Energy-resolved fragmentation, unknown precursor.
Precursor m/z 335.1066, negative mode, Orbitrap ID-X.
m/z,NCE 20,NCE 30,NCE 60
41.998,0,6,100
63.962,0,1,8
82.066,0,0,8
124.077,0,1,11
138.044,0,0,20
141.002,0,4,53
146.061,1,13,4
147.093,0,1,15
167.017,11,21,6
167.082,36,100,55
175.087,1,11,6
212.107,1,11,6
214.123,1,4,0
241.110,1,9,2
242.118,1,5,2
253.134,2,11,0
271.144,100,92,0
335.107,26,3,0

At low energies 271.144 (C16H19N2O2-) dominates the spectrum; 41.998 (CNO-) does so at high energies.
adduct: [M-H]-
fragments: 271.144 C16H19N2O2-, 253.134 C16H17N2O-, 212.107 C14H14NO-, 175.087 C10H11N2O-, 167.082 C8H11N2O2-, 167.017 C8H7O2S-, 147.093 C9H11N2-, 146.061 C9H8NO-
formula: C16H20N2O4S
smiles: CNC(=O)C1(NC(=O)C2Cc3ccccc3S2(=O)=O)CCCC1
